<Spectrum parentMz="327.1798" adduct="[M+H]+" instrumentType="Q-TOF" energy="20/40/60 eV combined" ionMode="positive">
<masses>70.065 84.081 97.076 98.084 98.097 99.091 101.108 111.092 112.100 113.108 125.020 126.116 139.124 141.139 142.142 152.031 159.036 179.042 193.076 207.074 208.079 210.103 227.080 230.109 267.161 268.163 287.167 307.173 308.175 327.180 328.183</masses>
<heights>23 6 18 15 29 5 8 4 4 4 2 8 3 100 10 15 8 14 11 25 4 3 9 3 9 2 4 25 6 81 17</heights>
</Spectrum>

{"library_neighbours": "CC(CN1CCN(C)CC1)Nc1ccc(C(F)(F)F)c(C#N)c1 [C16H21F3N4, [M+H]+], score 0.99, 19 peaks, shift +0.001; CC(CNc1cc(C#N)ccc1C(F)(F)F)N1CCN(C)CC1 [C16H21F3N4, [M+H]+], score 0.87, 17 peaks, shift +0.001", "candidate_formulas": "C11H27FN6S2 (+0.8 ppm), C16H21F3N4 (+2.1 ppm), C13H25F3N4S (-8.2 ppm); 31 CHNOPSFCl formulas within 10 ppm", "formula": "C16H21F3N4", "smiles": "N(c1cc(C#N)ccc1C(F)(F)F)C(C)CN1CCN(C)CC1"}
